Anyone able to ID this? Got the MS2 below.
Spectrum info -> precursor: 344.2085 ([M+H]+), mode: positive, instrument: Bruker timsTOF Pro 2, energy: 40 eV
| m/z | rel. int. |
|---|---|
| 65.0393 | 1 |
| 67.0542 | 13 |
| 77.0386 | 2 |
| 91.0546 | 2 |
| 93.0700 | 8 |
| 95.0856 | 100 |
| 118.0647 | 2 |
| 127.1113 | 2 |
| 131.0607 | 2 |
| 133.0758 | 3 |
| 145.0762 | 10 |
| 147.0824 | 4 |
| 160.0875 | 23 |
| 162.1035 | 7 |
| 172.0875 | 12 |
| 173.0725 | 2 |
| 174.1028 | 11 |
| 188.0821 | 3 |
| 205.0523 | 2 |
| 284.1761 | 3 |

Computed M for [M+H]+: 344.2085 - 1.0073 = 343.2012
28 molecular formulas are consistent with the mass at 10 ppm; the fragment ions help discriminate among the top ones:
C18H25N5O2 +1.2 ppm, 97%
C16H24F3N5 +8.3 ppm, 90%
C13H23F2N9 -9.4 ppm, 91%
Preferred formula C18H25N5O2 -- +1.2 ppm, RDBE 9, strongest fragment support.
Explaining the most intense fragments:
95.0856 C7H11+, loss of C11H15N5O2
93.0700 C7H9+, loss of C11H17N5O2
67.0542 C5H7+, loss of C13H19N5O2
Result: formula C18H25N5O2, SMILES COCCC1(C(=O)Nc2ccc(C)c(-n3nnnc3C)c2)CCCC1
